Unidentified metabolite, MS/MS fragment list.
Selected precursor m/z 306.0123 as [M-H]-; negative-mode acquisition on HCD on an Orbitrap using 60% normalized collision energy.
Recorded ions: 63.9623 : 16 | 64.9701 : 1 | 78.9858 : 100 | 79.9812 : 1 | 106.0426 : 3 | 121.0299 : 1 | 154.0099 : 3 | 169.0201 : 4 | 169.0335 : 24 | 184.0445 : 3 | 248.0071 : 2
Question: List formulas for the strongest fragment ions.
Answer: 169.0335 C8H9O2S-; 78.9858 CH3O2S-; 63.9623 O2S-
Question: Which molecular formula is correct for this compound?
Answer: C10H13NO6S2
Question: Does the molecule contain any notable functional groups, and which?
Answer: carboxylic acid, sulfonamide, benzene ring
Question: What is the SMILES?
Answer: Cc1ccc(S(C)(=O)=O)cc1S(=O)(=O)NCC(=O)O
